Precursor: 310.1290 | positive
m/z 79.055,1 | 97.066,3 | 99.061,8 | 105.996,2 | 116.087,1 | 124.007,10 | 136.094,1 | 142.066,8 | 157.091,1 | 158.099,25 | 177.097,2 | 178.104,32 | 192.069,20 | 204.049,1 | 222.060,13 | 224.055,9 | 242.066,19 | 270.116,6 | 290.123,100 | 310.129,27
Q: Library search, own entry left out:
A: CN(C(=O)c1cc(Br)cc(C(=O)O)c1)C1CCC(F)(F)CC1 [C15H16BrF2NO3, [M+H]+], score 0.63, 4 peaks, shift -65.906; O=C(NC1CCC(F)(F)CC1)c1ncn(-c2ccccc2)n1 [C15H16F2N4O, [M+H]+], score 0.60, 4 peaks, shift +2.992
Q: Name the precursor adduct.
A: [M+H]+
Q: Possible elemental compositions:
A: C16H23NOS2 (-1.2 ppm), C8H16F5N5O2 (-2.2 ppm), C13H21F2NO3S (+2.3 ppm), C10H19F4NO5 (+5.8 ppm), C12H23NO6S (-9.3 ppm); 29 CHNOPSFCl formulas within 10 ppm
Q: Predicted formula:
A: C13H21F2NO3S
Q: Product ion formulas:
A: 290.123 C13H21FNO3S+, 242.066 C8H14F2NO3S+, 192.069 C7H14NO3S+, 178.104 C8H14F2NO+, 158.099 C8H13FNO+
Q: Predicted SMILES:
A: O=C(CS(=O)(=O)C1CCCC1)NC1CCC(F)(F)CC1
Q: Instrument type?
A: Bruker timsTOF Pro 2
Q: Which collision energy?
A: 20 eV
Q: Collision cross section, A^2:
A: 173.0
